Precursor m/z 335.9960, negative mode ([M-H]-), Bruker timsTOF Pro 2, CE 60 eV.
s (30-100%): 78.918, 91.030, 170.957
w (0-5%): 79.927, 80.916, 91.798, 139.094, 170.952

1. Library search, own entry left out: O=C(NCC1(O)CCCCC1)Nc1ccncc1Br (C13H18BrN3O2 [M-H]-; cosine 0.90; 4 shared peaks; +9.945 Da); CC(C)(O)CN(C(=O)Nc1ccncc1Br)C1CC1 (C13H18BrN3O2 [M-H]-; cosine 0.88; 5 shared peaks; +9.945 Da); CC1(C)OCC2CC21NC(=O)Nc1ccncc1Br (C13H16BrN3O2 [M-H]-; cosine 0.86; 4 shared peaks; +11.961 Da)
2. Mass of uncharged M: 337.0038
3. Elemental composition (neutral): C11H11BrF3N3O
4. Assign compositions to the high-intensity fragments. 91.030 C5H3N2-; 78.918 Br-
5. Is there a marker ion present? 78.918 = bromide
6. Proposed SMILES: O=C(Nc1ccncc1Br)NC1(C(F)(F)F)CCC1
